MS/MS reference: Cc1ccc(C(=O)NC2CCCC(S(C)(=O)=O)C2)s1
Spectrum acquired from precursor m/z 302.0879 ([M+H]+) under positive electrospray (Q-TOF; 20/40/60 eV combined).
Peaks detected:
| m/z | rel. int. | ion |
|---|---|---|
| 79.054 | 3 | C6H7+ |
| 81.070 | 8 | C6H9+ |
| 97.011 | 5 | C5H5S+ |
| 99.026 | 5 | C5H7S+ |
| 125.006 | 100 | C6H5OS+ |
| 142.033 | 8 | C6H8NOS+ |
| 222.095 | 18 | C12H16NOS+ |
| 302.088 | 22 | C13H20NO3S2+ |
